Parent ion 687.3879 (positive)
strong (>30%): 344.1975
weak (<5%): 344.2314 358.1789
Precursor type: [2M+H]+
MolecularFormula: C19H25N3O3
Instrument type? Bruker timsTOF Pro 2
Which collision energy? 20 eV
Collision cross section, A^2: 255.5
